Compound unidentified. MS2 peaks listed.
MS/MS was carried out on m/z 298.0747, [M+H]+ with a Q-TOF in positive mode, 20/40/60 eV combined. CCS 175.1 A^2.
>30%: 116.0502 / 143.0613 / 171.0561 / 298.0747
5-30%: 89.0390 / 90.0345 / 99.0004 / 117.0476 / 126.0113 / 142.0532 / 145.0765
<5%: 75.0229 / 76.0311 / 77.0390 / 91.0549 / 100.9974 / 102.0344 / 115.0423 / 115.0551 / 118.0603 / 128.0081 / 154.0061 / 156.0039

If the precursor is [M+H]+, then M = 298.0747 - 1.0073 = 297.0674 Da.
46 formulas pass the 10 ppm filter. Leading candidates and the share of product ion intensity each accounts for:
C16H12ClN3O +1.8 ppm, 96%
C15H12N3O2P +2.4 ppm, 96%
C11H12FN5O2S -7.2 ppm, 97%
C12H16N3O2PS -9.0 ppm, 97%
Explained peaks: C16H12ClN3O ties C11H12FN5O2S. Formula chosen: C16H12ClN3O (+1.8 ppm, RDBE 12).
Assign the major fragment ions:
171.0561 C10H7N2O+, loss of C6H6ClN
154.0061 C7H5ClNO+, loss of C9H8N2
145.0765 C9H9N2+, loss of C7H4ClNO
142.0532 C9H6N2+, loss of C7H7ClNO
126.0113 C6H5ClN+, loss of C10H8N2O
90.0345 C6H4N+, loss of C10H9ClN2O
89.0390 C7H5+, loss of C9H8ClN3O
What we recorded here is N-(2-chlorophenyl)-3-(1H-pyrazol-1-yl)benzamide, with formula C16H12ClN3O and SMILES O=C(Nc1ccccc1Cl)c1cccc(-n2cccn2)c1.
Heads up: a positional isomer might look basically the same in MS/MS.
